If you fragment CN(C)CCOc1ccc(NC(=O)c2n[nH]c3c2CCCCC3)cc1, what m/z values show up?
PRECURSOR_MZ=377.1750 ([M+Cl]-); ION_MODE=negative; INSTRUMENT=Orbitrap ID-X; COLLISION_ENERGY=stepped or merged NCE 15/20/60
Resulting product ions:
#Product m/z  Int.  Ion
341.197  1000  C19H25N4O2-
269.116  531
377.175  225
41.998  144  CNO-
107.037  118
